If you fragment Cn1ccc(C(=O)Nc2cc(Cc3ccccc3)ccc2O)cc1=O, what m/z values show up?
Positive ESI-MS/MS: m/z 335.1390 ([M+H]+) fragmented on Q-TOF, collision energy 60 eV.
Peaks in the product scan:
picco 215.083: 17.9, picco 199.088: 8.8, picco 153.070: 8.3, picco 126.056: 12.3, picco 109.052: 100.0, picco 108.044: 12.2, picco 91.055: 47.2, picco 80.050: 38.3
